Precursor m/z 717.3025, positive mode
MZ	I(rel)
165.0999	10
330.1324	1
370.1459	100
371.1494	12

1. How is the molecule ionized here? [2M+Na]+
2. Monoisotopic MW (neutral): 347.1569
3. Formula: C14H20F3N5O2
4. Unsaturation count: 6
5. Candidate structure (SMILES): n1(CC)ncc(NC(=O)NC2CCCN(CC)C2=O)c1C(F)(F)F
6. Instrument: Bruker timsTOF Pro 2
7. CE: 40 eV
8. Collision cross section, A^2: 257.4
